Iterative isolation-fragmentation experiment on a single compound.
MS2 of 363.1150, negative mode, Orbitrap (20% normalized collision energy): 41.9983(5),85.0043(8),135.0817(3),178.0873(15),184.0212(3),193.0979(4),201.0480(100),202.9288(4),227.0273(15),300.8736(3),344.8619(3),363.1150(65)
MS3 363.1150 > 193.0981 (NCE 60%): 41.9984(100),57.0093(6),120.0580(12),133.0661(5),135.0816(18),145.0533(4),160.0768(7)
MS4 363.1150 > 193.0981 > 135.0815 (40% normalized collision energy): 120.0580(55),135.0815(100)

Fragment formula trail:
C18H17F2N2O4- -(C8H4F2O2)-> C10H13N2O2- -(CH2N2O)-> C9H11O-
Ion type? [M-H]-. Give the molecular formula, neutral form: C18H18F2N2O4. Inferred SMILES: CCc1c(C(=O)NNC(=O)C(O)c2cc(F)cc(F)c2)ccc(O)c1C.
